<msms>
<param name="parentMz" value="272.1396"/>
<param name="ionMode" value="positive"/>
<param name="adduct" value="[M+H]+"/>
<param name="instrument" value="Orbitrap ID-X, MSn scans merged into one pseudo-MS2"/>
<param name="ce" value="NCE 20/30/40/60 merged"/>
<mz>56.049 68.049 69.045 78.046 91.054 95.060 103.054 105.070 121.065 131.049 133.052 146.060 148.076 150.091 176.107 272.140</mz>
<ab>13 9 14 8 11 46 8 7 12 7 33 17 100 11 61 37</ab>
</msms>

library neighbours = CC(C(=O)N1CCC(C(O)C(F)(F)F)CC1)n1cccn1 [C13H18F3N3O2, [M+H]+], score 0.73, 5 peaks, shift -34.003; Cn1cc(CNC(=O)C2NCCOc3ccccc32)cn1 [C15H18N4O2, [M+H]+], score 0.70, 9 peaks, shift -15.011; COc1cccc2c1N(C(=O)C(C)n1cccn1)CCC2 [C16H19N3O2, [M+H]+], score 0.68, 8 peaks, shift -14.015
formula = C15H17N3O2
diagnostic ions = 91.054 = benzyl/tropylium
smiles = CC(C(=O)N1CCc2ccc(O)cc2C1)n1cccn1
